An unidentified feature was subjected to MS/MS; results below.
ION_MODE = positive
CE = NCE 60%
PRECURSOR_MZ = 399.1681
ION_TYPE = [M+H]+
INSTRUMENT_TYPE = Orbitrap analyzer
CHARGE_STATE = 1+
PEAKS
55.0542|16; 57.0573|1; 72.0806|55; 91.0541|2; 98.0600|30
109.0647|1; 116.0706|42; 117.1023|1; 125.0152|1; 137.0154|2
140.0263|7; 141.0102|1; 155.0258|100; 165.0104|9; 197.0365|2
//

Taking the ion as [M+H]+, the neutral mass is 399.1681 - 1.0073 = 398.1608 Da.
Accurate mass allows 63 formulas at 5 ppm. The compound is C19H27ClN2O5 (-0.1 ppm, 7 rings plus double bonds).
How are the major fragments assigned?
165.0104 C9H6ClO+, loss of C10H22N2O4
155.0258 C8H8ClO+, loss of C11H20N2O4
140.0263 C7H7ClN+, loss of C12H21NO5
116.0706 C5H10NO2+, loss of C14H18ClNO3
98.0600 C5H8NO+, loss of C14H20ClNO4
72.0806 C4H10N+, loss of C15H18ClNO5; valine immonium
55.0542 C4H7+, loss of C15H21ClN2O5
Give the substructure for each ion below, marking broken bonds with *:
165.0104 *C(=O)CC(*)c1ccc(Cl)cc1
140.0263 *NC(*)c1ccc(Cl)cc1
72.0806 *NC(*)C(C)C
55.0542 *C(*)C(C)C
These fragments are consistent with (S,S)-Valifenalate, C19H27ClN2O5 (COC(=O)CC(NC(=O)C(NC(=O)OC(C)C)C(C)C)c1ccc(Cl)cc1).
No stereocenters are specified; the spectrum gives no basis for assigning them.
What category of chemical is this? Organic acids and derivatives > Peptidomimetics > Hybrid peptides
